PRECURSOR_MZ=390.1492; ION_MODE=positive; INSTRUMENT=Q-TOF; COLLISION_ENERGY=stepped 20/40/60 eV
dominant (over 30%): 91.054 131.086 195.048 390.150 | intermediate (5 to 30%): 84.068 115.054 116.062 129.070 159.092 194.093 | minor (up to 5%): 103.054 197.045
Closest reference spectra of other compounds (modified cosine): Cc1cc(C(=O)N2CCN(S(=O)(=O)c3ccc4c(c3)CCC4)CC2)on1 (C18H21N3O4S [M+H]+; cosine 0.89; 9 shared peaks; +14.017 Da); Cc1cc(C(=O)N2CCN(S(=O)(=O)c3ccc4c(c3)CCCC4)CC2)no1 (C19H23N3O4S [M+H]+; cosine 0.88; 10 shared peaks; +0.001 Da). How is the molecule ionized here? [M+H]+. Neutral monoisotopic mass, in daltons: 389.1409. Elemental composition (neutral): C19H23N3O4S. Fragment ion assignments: 195.048 C10H11O2S+; 131.086 C10H11+; 91.054 C7H7+. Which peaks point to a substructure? 91.054 = benzyl/tropylium. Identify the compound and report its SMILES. c1c(C)noc1C(=O)N1CCN(S(=O)(=O)c2ccc3c(c2)CCCC3)CC1.
